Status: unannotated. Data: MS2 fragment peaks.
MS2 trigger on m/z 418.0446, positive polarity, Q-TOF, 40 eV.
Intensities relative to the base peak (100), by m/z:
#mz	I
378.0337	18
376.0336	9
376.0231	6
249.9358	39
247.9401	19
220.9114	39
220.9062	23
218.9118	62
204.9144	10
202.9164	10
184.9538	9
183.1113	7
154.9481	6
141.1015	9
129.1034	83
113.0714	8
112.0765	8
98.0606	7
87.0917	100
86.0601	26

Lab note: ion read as [M+H]+, so M = 418.0446 - 1.0073 = 417.0373 Da.
Allowing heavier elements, C15H20BrN3O4S fits at +3.7 ppm (RDBE 7).
Major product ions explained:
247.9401 C7H7BrNO2S+, loss of C8H14N2O2
218.9118 C6H4BrO2S+, loss of C9H17N3O2
129.1034 C6H13N2O+, loss of C9H8BrNO3S
87.0917 C4H11N2+, loss of C11H10BrNO4S
86.0601 C4H8NO+, loss of C11H13BrN2O3S
Compound: N-[3-(4-acetylpiperazin-1-yl)-3-oxopropyl]-4-bromobenzene-1-sulfonamide. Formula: C15H20BrN3O4S. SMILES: CC(=O)N1CCN(C(=O)CCNS(=O)(=O)c2ccc(Br)cc2)CC1.
